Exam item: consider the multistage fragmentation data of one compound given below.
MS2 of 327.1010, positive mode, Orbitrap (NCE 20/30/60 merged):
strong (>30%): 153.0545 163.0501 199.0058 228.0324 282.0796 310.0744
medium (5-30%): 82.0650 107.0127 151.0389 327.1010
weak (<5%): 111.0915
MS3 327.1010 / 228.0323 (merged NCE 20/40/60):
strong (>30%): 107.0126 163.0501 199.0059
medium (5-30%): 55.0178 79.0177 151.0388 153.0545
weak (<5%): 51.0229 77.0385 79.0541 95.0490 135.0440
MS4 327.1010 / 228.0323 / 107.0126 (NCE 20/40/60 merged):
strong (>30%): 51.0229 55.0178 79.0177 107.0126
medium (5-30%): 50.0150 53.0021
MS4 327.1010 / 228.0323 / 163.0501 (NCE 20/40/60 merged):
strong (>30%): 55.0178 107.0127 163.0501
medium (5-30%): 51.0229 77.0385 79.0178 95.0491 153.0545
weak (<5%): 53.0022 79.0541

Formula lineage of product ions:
C14H19N2O5S+, minus C5H9NO gives C9H10NO4S+, minus C3H7NO2S gives C6H3O2+
{"adduct": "[M+H]+", "formula": "C14H18N2O5S", "smiles": "NC(=O)C1CCN(S(=O)(=O)c2ccc3c(c2)OCCO3)CC1", "name": "1-(2,3-dihydro-1,4-benzodioxin-6-ylsulfonyl)piperidine-4-carboxamide"}
